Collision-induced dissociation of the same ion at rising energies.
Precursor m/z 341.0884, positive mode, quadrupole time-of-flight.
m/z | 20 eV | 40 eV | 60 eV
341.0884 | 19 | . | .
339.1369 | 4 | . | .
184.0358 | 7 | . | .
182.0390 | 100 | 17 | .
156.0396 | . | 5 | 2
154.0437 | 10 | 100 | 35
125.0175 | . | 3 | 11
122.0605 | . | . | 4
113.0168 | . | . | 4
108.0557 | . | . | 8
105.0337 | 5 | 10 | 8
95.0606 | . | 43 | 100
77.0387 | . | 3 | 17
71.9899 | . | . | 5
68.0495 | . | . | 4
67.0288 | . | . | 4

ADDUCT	[M+H]+
FORMULA	C14H14F2N4O2S
SMILES	Cc1cc(N)nc(SCC(=O)Nc2ccc(OC(F)F)cc2)n1
